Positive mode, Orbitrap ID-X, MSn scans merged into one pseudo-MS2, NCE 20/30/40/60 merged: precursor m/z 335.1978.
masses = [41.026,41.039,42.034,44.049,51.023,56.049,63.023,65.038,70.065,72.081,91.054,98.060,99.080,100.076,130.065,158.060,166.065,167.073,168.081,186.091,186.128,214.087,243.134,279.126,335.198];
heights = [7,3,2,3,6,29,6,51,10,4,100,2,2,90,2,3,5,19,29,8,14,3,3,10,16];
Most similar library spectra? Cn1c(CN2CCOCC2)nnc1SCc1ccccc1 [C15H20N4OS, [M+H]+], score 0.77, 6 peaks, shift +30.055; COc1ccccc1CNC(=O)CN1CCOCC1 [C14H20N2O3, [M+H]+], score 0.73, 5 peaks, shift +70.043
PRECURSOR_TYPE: [M+H]+
Formulas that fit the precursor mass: C16H31O5P (-1.2 ppm), C18H26N2O4 (+3.8 ppm), C8H25ClF2N10 (-4.5 ppm); 14 CHNOPSFCl formulas within 5 ppm
Which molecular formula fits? C18H26N2O4
Ion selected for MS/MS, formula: C18H27N2O4+
Assign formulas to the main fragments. 168.081 C12H10N+; 100.076 C5H10NO+; 91.054 C7H7+; 65.038 C5H5+; 56.049 C3H6N+
Which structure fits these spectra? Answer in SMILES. O=C(OCc1ccccc1)N1CCCC(O)(CN2CCOCC2)C1
